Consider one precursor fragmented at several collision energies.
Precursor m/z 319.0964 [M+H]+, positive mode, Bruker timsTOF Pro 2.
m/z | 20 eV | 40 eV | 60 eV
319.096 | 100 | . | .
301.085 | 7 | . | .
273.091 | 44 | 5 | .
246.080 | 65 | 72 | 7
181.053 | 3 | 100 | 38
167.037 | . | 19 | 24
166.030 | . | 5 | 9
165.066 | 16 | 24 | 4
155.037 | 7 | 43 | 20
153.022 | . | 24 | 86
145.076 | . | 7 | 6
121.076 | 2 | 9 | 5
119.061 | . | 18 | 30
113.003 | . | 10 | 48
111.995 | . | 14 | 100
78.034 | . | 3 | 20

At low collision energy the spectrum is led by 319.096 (C15H16ClN4O2+); at high energy, 111.995 (C5H3ClN+) takes over.
{"fragments": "273.091 C14H14ClN4+, 181.053 C9H10ClN2+, 167.037 C8H8ClN2+, 165.066 C8H9N2O2+, 155.037 C7H8ClN2+, 153.022 C7H6ClN2+, 119.061 C7H7N2+, 111.995 C5H3ClN+", "formula": "C15H15ClN4O2", "smiles": "O=C(O)c1cccc(N2CCN(c3ccc(Cl)cn3)CC2)n1"}
